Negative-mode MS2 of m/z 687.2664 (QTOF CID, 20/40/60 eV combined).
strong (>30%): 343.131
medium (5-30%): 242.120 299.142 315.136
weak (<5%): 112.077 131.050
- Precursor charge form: [2M-H]-
- Neutral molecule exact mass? 344.1372
- Elemental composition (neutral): C18H20N2O5
- Which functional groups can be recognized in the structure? carboxylic acid; amide; benzene ring; piperidine; furan
- What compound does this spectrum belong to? (2S,5S)-1-(7-methyl-1-benzofuran-3-carbonyl)-5-(methylcarbamoyl)piperidine-2-carboxylic acid
- Can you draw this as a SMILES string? CNC(=O)C1CCC(C(=O)O)N(C(=O)c2coc3c(C)cccc23)C1
